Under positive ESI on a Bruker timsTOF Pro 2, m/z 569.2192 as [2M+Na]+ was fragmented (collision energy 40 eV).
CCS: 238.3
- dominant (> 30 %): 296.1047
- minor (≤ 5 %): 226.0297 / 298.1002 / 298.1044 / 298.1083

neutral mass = 273.1147
formula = C11H19N3O3S
groups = sulfonamide, pyrazole
smiles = CC(C)n1cc(S(=O)(=O)N2CCCOCC2)cn1
